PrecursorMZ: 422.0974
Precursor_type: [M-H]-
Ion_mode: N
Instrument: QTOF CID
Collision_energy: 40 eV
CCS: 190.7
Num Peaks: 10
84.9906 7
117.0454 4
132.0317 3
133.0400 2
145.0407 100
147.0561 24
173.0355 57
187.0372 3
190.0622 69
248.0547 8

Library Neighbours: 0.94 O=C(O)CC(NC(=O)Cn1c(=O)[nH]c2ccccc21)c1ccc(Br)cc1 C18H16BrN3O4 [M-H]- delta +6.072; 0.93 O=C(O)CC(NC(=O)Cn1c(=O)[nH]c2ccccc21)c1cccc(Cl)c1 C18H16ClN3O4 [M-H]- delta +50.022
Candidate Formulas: C20H20F3N3S2 (-0.9 ppm), C19H16F3N3O5 (+1.1 ppm), C16H16F2N7O3P (+6.3 ppm), C15H26ClF3NO3PS (+8.3 ppm); 218 CHNOPSFCl formulas within 10 ppm
Formula: C19H16F3N3O5
Precursor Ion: C19H15F3N3O5-
Groups: carboxylic acid, amide, benzene ring, imidazole, trifluoromethyl
Smiles: O=C(O)CC(NC(=O)Cn1c(=O)[nH]c2ccccc21)c1ccc(OC(F)(F)F)cc1
Name: 3-[2-(2-oxo-2,3-dihydro-1H-1,3-benzodiazol-1-yl)acetamido]-3-[4-(trifluoromethoxy)phenyl]propanoic acid
